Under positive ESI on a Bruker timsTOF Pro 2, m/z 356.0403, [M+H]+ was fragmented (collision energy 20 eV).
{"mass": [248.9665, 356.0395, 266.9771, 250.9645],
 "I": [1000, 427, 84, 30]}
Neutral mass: 355.0320. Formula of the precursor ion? C17H15BrN3O+. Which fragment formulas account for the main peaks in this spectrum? 248.9665 C10H6BrN2O+. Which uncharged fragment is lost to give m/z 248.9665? C7H9N. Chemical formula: C17H14BrN3O. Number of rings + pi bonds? 12. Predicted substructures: amide; benzene ring; imidazole; aryl bromide. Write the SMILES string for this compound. CN(C(=O)c1cn(-c2ccc(Br)cc2)cn1)c1ccccc1.
